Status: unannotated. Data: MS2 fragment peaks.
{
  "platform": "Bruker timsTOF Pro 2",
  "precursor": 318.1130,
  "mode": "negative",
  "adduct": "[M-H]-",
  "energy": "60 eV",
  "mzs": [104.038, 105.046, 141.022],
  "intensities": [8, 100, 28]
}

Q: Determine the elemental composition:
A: C15H18ClN5O
Q: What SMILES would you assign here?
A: CCNc1cc(CNC(=O)Nc2ccnc(C)c2Cl)ccn1
Q: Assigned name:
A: 1-(3-chloro-2-methylpyridin-4-yl)-3-{[2-(ethylamino)pyridin-4-yl]methyl}urea
